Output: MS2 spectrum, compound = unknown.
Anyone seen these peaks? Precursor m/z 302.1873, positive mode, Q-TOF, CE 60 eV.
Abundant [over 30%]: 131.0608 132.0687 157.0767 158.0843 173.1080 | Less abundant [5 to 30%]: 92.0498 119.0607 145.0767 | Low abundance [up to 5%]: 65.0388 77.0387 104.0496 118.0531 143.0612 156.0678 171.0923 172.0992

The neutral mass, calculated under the [M+H]+ assumption, is 302.1873 - 1.0073 = 301.1800 Da.
Only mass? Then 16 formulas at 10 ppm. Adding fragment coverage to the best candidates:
C8H25FN7O2P +2.9 ppm, 38%
C17H23N3O2 +3.3 ppm, 99%
C10H20FN9O +8.4 ppm, 78%
C12H21F2N7 -8.7 ppm, 54%
Top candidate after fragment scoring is C17H23N3O2 at +3.3 ppm with RDBE 8.
So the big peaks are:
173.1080 C11H13N2+, loss of C6H11NO2
158.0843 C10H10N2+, loss of C7H14NO2
157.0767 C10H9N2+, loss of C7H15NO2
132.0687 C8H8N2+, loss of C9H16NO2
131.0608 C8H7N2+, loss of C9H17NO2
119.0607 C7H7N2+, loss of C10H17NO2
92.0498 C6H6N+, loss of C11H18N2O2
65.0388 C5H5+, loss of C12H19N3O2
Spectrum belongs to 3-(1H-1,3-benzodiazol-2-yl)-N-(2-cyclopropyl-2-hydroxyethyl)-2,2-dimethylpropanamide (C17H23N3O2); structure given as CC(C)(Cc1nc2ccccc2[nH]1)C(=O)NCC(O)C1CC1.
